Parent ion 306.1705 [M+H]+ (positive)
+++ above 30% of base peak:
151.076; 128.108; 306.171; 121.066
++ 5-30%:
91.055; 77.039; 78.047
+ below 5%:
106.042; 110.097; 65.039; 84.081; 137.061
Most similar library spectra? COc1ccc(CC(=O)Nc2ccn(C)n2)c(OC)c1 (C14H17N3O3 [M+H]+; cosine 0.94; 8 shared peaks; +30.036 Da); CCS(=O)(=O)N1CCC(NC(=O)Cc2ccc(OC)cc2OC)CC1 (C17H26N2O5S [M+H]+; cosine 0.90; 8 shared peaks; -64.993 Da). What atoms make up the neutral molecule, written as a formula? C17H23NO4. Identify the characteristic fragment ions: 121.066 = methoxybenzyl, 91.055 = benzyl/tropylium, 77.039 = phenyl. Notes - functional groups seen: amide; methoxy; benzene ring; morpholine. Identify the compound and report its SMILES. COc1ccc(CC(=O)N2CCOC3CCCC32)c(OC)c1. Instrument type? Bruker timsTOF Pro 2. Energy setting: 20/40/60 eV combined. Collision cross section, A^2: 171.8.
